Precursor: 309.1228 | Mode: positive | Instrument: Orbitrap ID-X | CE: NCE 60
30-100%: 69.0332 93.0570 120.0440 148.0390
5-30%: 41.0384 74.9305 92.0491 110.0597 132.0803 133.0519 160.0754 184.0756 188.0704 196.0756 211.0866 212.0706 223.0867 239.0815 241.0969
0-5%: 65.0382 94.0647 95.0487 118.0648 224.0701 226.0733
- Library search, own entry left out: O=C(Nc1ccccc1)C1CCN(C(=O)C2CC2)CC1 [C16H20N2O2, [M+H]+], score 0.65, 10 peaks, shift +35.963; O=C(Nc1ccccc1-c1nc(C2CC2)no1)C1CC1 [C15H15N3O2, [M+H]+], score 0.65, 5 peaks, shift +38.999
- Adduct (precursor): [M+H]+
- Predicted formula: C18H16N2O3
- Main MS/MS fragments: 239.0815 C14H11N2O2+, 212.0706 C13H10NO2+, 211.0866 C13H11N2O+, 148.0390 C8H6NO2+, 120.0440 C7H6NO+, 93.0570 C6H7N+, 69.0332 C4H5O+, 41.0384 C3H5+
- Elucidated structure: Cc1ccc2c(c1)NC(=O)c1cc(NC(=O)C3CC3)ccc1O2
